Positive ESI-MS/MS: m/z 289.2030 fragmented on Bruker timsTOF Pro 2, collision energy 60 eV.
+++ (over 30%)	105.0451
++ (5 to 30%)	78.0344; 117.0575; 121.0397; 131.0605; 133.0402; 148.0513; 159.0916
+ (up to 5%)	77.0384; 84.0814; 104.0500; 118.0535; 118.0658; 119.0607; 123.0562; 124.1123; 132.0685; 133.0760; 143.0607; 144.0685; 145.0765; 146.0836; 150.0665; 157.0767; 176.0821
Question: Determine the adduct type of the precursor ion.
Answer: [M+H]+
Question: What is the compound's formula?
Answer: C16H24N4O
Question: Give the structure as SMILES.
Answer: NC(=O)c1cc(N2CCC(N3CCCCC3)CC2)ccn1
